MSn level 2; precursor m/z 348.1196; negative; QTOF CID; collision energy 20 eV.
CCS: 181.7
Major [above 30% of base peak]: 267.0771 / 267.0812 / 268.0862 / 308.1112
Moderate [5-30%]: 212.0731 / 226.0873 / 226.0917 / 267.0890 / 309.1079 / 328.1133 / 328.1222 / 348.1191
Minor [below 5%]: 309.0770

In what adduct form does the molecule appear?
[M-H]-
Determine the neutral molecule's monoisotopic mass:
349.1272
Formula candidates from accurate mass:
C13H23ClF3NO4 (+0.3 ppm), C14H21F2N3O3S (-0.8 ppm), C16H19N3O6 (-1.5 ppm), C16H19F4NO3 (-9.3 ppm); 74 CHNOPSFCl formulas within 10 ppm
Top-ranked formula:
C14H21F2N3O3S
What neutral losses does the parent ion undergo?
FH (hydrogen fluoride) to 328.1133
Identify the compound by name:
3-(2,2-difluoroethyl)-1-({4-[methyl(propan-2-yl)sulfamoyl]phenyl}methyl)urea
Structure, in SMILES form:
CC(C)N(C)S(=O)(=O)c1ccc(CNC(=O)NCC(F)F)cc1
